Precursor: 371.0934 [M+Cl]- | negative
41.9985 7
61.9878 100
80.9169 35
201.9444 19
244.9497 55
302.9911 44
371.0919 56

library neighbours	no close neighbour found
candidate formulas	C17H21ClN2O3 (-0.2 ppm), C12H18F2N4O5 (-1.6 ppm), C11H24F3N2O2PS (-2.4 ppm), C14H22ClFN2O4 (-3.6 ppm); 32 CHNOPSFCl formulas within 5 ppm
formula	C17H21ClN2O3
fragments	41.9985 CNO-
rdbe	8
smiles	Cc1cc(C(O)CCNC(=O)NCc2ccc(Cl)cc2)c(C)o1
instrument	Orbitrap ID-X, MSn scans merged into one pseudo-MS2
collision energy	stepped or merged NCE 15/20/40/60
